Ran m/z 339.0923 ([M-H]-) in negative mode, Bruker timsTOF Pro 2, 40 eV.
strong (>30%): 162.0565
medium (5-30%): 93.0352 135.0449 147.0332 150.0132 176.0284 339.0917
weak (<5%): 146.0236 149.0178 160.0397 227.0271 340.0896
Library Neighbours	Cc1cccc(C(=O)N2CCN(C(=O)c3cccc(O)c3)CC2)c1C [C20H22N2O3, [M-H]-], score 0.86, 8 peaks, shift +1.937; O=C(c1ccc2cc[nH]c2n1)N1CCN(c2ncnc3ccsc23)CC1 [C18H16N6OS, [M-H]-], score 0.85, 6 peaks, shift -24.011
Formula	C17H16N4O2S
Precursor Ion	C17H15N4O2S-
Fragments	176.0284 C8H6N3S-; 162.0565 C9H8NO2-; 150.0132 C6H4N3S-; 149.0178 C7H5N2S-; 146.0236 C8H4NO2-; 135.0449 C8H7O2-; 93.0352 C6H5O-
Smiles	O=C(c1cccc(O)c1)N1CCN(c2ncnc3ccsc23)CC1
Name	3-(4-{thieno[3,2-d]pyrimidin-4-yl}piperazine-1-carbonyl)phenol
